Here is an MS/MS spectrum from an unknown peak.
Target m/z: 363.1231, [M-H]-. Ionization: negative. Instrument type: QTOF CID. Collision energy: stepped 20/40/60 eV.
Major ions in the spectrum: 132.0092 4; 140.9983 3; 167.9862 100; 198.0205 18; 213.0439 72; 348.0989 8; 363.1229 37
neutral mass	364.1302
precursor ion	C17H20ClN4O3-
fragments	348.0989 C16H17ClN4O3-, 213.0439 C9H10ClN2O2-, 167.9862 C7H3ClNO2-, 132.0092 C7H2NO2-
neutral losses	CH3 (a methyl radical) to 348.0989
formula	C17H21ClN4O3
rdbe	9
groups	amide; methoxy; tertiary amine; benzene ring; piperidine; aryl chloride
name	N-(3-chloro-4-methoxyphenyl)-2-[3-(3-methyl-1,2,4-oxadiazol-5-yl)piperidin-1-yl]acetamide
smiles	COc1ccc(NC(=O)CN2CCCC(c3nc(C)no3)C2)cc1Cl
